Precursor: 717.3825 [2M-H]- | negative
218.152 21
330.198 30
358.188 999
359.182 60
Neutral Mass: 359.1957
Formula: C18H25N5O3
Smiles: COCc1nc(C(=O)N2CC(c3nc(C(C)C)n[nH]3)C(C3CC3)C2)co1
Instrument: Bruker timsTOF Pro 2
Collision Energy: 60 eV
Ccs: 269.0
